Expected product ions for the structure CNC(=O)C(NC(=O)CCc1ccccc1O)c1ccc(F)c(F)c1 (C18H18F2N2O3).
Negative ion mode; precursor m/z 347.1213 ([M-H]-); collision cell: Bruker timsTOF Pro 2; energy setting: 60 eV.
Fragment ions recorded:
93.0145	21
93.0348	8
106.0424	7
113.0206	100
117.0346	4
119.0498	69
121.0656	5
127.0364	5
141.0516	5
144.0447	6
147.0450	9
155.0306	4
CCS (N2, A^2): 177.4
